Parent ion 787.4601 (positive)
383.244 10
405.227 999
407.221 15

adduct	[2M+Na]+
neutral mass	382.2369
formula	C22H30N4O2
fragments	405.227 C22H30N4NaO2+
instrument	Bruker timsTOF Pro 2
collision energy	40 eV
ccs	290.0
